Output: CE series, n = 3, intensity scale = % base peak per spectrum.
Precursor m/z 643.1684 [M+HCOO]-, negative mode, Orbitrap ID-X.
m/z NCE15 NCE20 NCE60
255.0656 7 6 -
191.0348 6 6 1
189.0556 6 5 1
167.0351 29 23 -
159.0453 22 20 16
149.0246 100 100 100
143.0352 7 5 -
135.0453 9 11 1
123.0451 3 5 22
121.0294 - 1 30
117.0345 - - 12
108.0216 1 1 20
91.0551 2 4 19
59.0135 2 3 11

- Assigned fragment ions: 167.0351 C8H7O4-; 159.0453 C10H7O2-; 149.0246 C8H5O3-; 135.0453 C8H7O2-; 123.0451 C7H7O2-; 121.0294 C7H5O2-; 117.0345 C8H5O-; 108.0216 C6H4O2-
- Composition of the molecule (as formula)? C30H30O13
- To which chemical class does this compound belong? Lipids and lipid-like molecules / Saccharolipids
- Biosynthetic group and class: Shikimates and Phenylpropanoids > Phenylethanoids (C6-C2)
- Proposed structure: O=C1C=CC(O)(CC(=O)OCC2OC(OC(=O)CC3(O)C=CC(=O)C=C3)C(OC(=O)Cc3ccccc3)C(O)C2O)C=C1
- So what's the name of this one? Jacaglabroside b
- Isolated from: Jacaranda glabra
